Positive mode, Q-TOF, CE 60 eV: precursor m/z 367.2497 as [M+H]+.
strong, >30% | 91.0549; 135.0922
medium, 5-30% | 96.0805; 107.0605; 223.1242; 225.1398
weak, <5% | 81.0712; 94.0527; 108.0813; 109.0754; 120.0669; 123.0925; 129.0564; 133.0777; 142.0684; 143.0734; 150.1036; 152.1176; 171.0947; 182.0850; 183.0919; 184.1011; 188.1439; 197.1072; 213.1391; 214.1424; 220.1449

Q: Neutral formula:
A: C22H30N4O
Q: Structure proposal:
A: CC1(C(=O)NCc2cnc3n2CCCC3)CCN(Cc2ccccc2)CC1
